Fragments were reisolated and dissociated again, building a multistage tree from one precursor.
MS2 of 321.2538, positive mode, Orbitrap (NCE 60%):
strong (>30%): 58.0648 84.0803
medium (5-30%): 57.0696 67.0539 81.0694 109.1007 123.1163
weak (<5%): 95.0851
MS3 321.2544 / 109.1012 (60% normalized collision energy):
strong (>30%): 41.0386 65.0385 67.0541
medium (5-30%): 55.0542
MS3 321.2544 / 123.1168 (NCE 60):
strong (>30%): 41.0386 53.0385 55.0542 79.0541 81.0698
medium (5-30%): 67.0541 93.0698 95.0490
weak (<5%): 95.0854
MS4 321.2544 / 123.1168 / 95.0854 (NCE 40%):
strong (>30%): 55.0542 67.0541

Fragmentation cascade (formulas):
C19H33N2O2+, minus C11H20N2O2 gives C8H13+
C19H33N2O2+, minus C10H18N2O2 gives C9H15+, minus C2H4 gives C7H11+
What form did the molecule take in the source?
[M+H]+
Which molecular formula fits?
C19H32N2O2
Can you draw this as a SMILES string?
CC1(C)CC(NC(=O)C2CC3CCCC(C2)C3=O)CC(C)(C)N1
